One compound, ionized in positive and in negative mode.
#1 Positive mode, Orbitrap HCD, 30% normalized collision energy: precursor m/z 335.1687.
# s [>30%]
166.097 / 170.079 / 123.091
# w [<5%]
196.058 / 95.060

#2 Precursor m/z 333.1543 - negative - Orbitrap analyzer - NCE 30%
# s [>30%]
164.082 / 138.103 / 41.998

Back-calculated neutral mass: 334.1614 from 335.1687 as [M+H]+, 334.1616 from 333.1543 as [M-H]-.
Formula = C14H21F3N4O2
Fragments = from the [M+H]+ precursor, 170.079 C6H11F3NO+; 166.097 C8H12N3O+; 123.091 C7H11N2+
Smiles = Cc1cc(CC(C)NC(=O)N2CCC(O)(C(F)(F)F)CC2)n[nH]1
